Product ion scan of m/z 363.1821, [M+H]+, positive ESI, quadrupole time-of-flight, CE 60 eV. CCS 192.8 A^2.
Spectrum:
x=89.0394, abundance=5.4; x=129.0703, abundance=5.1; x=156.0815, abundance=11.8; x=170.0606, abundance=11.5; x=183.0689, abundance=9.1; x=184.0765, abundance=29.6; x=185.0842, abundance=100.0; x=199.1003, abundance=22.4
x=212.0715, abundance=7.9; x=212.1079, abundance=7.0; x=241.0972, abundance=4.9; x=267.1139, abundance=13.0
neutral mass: 362.1743
candidate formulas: C21H22N4O2 (+1.5 ppm), C11H20F2N10O2 (+2.6 ppm), C21H30OS2 (+2.8 ppm), C15H24F2N4O4 (-4.8 ppm); 68 CHNOPSFCl formulas within 10 ppm
formula: C21H22N4O2
fragments: 267.1139 C16H15N2O2+, 241.0972 C14H13N2O2+, 212.0715 C13H10NO2+, 184.0765 C12H10NO+, 170.0606 C11H8NO+, 156.0815 C11H10N+, 89.0394 C7H5+
smiles: Cc1ccc(C(=O)N2CCCCC2c2cn[nH]c2)cc1Oc1ccncc1
